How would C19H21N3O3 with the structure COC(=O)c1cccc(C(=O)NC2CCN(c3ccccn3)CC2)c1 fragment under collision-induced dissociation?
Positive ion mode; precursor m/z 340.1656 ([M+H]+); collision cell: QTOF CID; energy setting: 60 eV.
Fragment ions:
Big peaks: m/z 78.0341, 107.0608, 135.0447
Mid-size peaks: m/z 103.0182, 119.0131, 120.0208, 133.0767, 163.0405
Collision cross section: 186.6
